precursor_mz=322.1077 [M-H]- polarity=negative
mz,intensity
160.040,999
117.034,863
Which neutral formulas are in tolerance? C19H17NO4 (-2.4 ppm), C10H16F3N7S (+3.0 ppm), C12H23ClN3O3P (-4.9 ppm), C14H20F3NO2S (-5.3 ppm); 52 CHNOPSFCl formulas within 10 ppm. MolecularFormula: C19H17NO4. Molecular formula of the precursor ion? C19H16NO4-. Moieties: carboxylic acid; amide; benzene ring; furan. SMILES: CC(CNC(=O)c1coc2ccccc12)(C(=O)O)c1ccccc1. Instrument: Bruker timsTOF Pro 2. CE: 40 eV. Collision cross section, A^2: 177.0.
